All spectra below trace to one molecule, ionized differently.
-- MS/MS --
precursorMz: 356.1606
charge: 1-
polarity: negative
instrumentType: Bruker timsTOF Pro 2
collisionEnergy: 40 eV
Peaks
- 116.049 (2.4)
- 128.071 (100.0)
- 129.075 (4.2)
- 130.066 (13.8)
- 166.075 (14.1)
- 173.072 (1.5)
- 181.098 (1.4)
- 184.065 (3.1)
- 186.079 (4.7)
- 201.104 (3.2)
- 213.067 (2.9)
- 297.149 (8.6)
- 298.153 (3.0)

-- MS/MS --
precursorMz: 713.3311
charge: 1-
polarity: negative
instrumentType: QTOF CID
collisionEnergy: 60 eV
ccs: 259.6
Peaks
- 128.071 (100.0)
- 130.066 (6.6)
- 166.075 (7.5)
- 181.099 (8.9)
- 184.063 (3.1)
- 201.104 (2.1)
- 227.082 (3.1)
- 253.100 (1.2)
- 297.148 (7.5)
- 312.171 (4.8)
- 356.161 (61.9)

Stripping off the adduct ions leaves 357.1679 from 356.1606 as [M-H]-; 357.1692 from 713.3311 as [2M-H]-.
FORMULA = C19H23N3O4
FRAGMENTS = from the [M-H]- precursor, 201.104 C12H13N2O-, 184.065 C11H8N2O-, 166.075 C8H10N2O2-, 130.066 C9H8N-, 128.071 C6H10NO2-
NAME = 1-{2-[N-methyl-1-(1-methyl-1H-indol-2-yl)formamido]acetyl}piperidine-4-carboxylic acid
SMILES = CN(CC(=O)N1CCC(C(=O)O)CC1)C(=O)c1cc2ccccc2n1C
